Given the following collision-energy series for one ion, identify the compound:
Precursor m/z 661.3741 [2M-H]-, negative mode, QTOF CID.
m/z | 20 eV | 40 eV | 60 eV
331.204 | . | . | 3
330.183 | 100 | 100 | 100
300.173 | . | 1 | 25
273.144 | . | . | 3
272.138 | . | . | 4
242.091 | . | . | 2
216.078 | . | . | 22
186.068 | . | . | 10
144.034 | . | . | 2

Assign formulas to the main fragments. 330.183 C18H24N3O3-, 300.173 C17H22N3O2-, 216.078 C11H10N3O2-. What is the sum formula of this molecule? C18H25N3O3. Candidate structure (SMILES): c1(CO)nc2cc(C(=O)NC3CC(OC)C3(CC)CC)ccc2[nH]1. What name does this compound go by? N-(2,2-diethyl-3-methoxycyclobutyl)-2-(hydroxymethyl)-1H-1,3-benzodiazole-5-carboxamide.
